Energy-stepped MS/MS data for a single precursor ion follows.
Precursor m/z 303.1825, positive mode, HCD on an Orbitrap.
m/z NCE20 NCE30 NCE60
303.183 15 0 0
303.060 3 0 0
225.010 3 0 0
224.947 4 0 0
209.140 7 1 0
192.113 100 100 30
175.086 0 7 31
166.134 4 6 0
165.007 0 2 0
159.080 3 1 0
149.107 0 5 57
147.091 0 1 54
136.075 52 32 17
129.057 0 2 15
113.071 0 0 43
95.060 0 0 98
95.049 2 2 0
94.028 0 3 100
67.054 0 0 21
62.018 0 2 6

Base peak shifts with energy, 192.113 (C10H14N3O+) first, then 94.028 (C5H4NO+) at the top of the ramp.
{"adduct": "[M+H]+", "formula": "C16H22N4O2", "smiles": "c1c(C2CCCN(C(=O)NCCc3ccco3)C2)n[nH]c1C"}
